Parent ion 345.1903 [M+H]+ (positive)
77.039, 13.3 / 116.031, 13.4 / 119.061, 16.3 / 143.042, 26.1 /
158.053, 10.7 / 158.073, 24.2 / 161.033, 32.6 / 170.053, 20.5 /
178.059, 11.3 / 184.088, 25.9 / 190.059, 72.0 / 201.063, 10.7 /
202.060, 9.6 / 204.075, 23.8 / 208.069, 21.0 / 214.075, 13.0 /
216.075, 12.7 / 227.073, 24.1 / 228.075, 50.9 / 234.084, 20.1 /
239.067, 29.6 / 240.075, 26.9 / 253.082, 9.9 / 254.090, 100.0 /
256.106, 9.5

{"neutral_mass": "344.1824", "formula": "C16H23F3N4O", "smiles": "Cc1cc(C(F)(F)F)nc(N2CC(N(C)C)C3(CCOCC3)C2)n1", "instrument": "Bruker timsTOF Pro 2", "collision_energy": "60 eV", "ccs": "182.7"}
